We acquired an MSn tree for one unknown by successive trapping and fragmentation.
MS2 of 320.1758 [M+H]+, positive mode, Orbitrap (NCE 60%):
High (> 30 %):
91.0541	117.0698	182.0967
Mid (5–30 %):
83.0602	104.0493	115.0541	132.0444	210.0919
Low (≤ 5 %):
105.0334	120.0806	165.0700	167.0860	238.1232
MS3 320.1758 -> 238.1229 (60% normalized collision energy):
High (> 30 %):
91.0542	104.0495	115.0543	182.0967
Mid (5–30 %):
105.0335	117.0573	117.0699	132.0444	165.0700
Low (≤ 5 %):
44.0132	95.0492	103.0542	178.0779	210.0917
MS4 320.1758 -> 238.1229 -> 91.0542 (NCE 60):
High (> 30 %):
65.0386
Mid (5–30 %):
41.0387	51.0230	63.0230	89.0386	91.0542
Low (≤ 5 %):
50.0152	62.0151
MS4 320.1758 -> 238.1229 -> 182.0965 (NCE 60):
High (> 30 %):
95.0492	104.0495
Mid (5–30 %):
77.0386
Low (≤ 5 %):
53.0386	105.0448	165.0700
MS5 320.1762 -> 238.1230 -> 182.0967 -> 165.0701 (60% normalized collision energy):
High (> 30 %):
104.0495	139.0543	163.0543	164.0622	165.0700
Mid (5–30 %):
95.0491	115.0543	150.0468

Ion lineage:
C20H22N3O+ -(C4H6N2)-> C16H16NO+ -(C3H4O)-> C13H12N+ -(H3N)-> C13H9+
- Formula: C20H21N3O
- What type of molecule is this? Benzenoids > Benzene and substituted derivatives > Diphenylmethanes
- Identify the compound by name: Imidafenacin
- Structure, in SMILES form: c1cccc(C(CCn2ccnc2C)(C(N)=O)c2ccccc2)c1
